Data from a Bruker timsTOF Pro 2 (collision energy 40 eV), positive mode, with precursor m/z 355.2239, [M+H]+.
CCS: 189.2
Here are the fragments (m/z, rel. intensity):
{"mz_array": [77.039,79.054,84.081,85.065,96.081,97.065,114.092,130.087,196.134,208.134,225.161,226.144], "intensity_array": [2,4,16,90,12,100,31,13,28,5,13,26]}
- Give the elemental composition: C18H30N2O5
- Predicted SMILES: O=C(NCC1(NC(=O)C2CCCCO2)CCOCC1)C1CCCCO1
